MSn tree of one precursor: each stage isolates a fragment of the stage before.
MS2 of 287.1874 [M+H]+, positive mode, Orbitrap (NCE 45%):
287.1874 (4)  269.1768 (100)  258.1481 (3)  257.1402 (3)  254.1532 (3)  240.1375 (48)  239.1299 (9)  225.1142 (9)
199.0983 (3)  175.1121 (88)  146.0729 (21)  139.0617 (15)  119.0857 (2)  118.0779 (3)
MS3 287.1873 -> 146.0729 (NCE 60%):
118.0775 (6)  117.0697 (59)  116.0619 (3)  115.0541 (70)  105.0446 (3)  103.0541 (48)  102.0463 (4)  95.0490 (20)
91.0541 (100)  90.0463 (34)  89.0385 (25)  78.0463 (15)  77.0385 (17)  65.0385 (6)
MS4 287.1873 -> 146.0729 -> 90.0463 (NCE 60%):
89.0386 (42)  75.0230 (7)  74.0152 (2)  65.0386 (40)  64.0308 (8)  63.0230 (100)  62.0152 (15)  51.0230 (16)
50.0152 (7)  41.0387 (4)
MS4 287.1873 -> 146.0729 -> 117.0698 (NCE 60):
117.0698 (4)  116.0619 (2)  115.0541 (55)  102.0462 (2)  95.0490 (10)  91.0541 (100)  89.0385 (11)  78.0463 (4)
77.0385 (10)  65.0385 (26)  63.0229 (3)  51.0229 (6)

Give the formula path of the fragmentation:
C16H23N4O+ -(C6H13N4)-> C10H10O+ -(C3H4O)-> C7H6+
C16H23N4O+ -(C6H13N4)-> C10H10O+ -(CHO)-> C9H9+
1. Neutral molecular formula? C16H22N4O
2. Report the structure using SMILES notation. CCC(C)(C)c1ccc(C(=O)Nc2nc(C)n(C)n2)cc1
